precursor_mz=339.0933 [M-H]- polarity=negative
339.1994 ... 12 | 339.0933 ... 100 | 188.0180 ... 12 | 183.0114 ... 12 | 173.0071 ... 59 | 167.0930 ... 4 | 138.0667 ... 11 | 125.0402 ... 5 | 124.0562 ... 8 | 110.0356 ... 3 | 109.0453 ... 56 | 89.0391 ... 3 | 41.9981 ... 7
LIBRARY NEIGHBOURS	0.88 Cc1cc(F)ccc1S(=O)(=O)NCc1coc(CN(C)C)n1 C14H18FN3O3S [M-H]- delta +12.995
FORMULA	C14H17FN4O3S
FRAGMENTS	138.0667 C6H8N3O-, 109.0453 C7H6F-, 41.9981 CNO-
RDBE	8
SMILES	Cc1cc(F)cc(S(=O)(=O)N2CCCC(c3n[nH]c(=O)[nH]3)C2)c1
NAME	5-[1-(3-fluoro-5-methylbenzenesulfonyl)piperidin-3-yl]-2,3-dihydro-1H-1,2,4-triazol-3-one
INSTRUMENT	Orbitrap ID-X
COLLISION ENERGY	merged NCE 20/45/60
